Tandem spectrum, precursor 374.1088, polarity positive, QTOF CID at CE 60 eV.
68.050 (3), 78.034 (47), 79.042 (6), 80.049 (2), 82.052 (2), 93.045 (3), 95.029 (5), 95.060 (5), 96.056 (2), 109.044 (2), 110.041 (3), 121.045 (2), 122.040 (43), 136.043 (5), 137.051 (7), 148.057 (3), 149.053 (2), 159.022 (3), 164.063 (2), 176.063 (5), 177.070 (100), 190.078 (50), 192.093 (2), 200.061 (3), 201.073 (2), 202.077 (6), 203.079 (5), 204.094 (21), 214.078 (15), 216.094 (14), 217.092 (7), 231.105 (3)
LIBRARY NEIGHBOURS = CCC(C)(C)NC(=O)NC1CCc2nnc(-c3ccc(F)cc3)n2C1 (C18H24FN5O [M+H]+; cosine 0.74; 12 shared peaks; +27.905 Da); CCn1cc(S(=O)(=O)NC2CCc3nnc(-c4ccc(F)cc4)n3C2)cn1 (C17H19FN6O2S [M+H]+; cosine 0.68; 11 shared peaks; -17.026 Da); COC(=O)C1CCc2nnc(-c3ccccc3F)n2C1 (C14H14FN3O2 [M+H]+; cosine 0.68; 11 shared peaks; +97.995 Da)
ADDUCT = [M+H]+
FORMULA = C17H16FN5O2S
SMILES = O=S(=O)(NC1CCc2nnc(-c3ccc(F)cc3)n2C1)c1cccnc1
